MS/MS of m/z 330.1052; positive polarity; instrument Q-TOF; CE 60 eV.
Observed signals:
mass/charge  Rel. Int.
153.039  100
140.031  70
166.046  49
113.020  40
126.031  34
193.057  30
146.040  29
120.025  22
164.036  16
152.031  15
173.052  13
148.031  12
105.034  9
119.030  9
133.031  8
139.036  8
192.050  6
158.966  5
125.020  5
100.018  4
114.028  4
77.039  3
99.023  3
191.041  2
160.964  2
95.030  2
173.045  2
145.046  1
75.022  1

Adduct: [M+H]+
Neutral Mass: 329.0976
Precursor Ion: C17H14F2N3O2+
Fragments: 193.057 C10H7F2N2+, 146.040 C9H5FN+, 113.020 C6H3F2+
Diagnostic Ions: 105.034 = benzoyl; 77.039 = phenyl
Formula: C17H13F2N3O2
Rdbe: 12
Groups: amide, benzene ring, pyrazole, aryl fluoride
Smiles: NC(=O)c1ccccc1OCc1ccn(-c2ccc(F)cc2F)n1
Name: 2-{[1-(2,4-difluorophenyl)-1H-pyrazol-3-yl]methoxy}benzamide
